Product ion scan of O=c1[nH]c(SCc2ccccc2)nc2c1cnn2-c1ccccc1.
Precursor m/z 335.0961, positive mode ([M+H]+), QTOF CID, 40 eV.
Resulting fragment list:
mz 91.0553 abund 100 (C7H7+), mz 158.0717 abund 2, mz 184.0515 abund 2, mz 185.0588 abund 4, mz 186.0670 abund 7, mz 244.0418 abund 8 (C11H8N4OS+)
